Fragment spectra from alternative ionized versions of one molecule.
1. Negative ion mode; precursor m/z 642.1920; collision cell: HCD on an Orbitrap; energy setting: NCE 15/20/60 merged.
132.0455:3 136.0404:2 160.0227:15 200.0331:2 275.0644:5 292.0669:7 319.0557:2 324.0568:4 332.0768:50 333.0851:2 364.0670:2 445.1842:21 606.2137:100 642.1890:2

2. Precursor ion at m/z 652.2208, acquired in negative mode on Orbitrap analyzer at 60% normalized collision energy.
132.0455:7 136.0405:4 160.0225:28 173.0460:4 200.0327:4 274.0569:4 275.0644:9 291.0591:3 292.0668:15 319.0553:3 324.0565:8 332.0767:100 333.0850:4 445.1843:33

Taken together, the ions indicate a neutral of 607.2226 from 642.1920 as [M+Cl]-, 607.2226 from 652.2208 as [M+HCOO]-.
Elemental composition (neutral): C32H32F3N5O2S. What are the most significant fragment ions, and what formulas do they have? from the [M+Cl]- precursor, 606.2137 C32H31F3N5O2S-; 160.0227 C9H6NS-; 132.0455 C8H6NO-. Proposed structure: c1(NC(=O)c2cncc(-c3cccs3)c2)cc(C(=O)Nc2ccc(CN3CCN(CC)CC3)c(C(F)(F)F)c2)ccc1C. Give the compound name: ALW-II-41-27.
